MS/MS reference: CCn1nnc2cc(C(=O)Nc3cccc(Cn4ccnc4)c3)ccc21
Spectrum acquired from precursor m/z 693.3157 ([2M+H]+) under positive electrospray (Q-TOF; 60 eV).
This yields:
above 30% of base peak: 132.0436 [C8H6NO+]	279.1247 [C16H15N4O+]
5-30%: 196.0773	223.0838	347.1631 [C19H19N6O+]
Ion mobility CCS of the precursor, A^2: 256.1
